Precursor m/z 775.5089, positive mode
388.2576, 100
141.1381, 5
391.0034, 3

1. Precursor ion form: [2M+H]+
2. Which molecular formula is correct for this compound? C22H33N3O3
3. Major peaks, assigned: 388.2576 C22H34N3O3+, 141.1381 C8H17N2+
4. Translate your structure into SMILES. COc1ccc(C2(CNC(=O)N3CCN4CCCCC4C3)CCOCC2)cc1
5. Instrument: Bruker timsTOF Pro 2
6. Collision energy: 20 eV
7. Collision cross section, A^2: 281.9
